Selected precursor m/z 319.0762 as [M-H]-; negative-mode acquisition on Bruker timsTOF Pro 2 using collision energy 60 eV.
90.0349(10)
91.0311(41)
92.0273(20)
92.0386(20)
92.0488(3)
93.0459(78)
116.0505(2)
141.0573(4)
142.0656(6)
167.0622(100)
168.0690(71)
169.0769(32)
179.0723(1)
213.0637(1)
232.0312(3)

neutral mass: 320.0831
candidate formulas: C7H18ClFN6O3S (+0.3 ppm), C15H16N2O4S (+1.2 ppm), C13H19ClFN2O2P (-6.9 ppm), C12H18Cl2N4O2 (+8.7 ppm); 77 CHNOPSFCl formulas within 10 ppm
formula: C15H16N2O4S
smiles: CCCOC(=O)c1ccc(S(=O)(=O)Nc2cccnc2)cc1
